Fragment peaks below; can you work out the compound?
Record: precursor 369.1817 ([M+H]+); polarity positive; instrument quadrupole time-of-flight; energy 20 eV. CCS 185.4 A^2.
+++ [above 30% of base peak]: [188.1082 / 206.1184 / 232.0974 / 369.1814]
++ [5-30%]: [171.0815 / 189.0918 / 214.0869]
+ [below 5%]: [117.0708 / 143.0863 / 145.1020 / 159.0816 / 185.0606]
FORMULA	C21H24N2O4
GROUPS	carboxylic acid; phenol; urea; benzene ring; piperidine
SMILES	O=C(O)c1ccccc1C1CCN(C(=O)NCCc2cccc(O)c2)CC1
